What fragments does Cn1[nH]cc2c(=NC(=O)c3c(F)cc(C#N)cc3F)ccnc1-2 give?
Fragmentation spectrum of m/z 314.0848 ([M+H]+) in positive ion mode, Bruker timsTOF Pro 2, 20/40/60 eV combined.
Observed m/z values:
mz,intensity
314.085,999
150.067,842
166.013,603
138.016,111
88.019,72
165.026,42
123.056,29
122.061,20
CCS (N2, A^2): 172.3
